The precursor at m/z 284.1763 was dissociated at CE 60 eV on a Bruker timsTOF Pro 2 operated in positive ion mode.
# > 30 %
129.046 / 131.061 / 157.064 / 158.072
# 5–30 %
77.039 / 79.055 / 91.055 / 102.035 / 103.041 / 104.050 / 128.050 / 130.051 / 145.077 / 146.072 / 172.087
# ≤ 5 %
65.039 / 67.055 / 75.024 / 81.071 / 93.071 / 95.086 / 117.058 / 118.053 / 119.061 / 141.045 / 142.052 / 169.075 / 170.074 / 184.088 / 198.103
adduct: [M+H]+
formula: C17H21N3O
smiles: OC1CCN(c2ncnc3ccccc23)C2CCCCC12
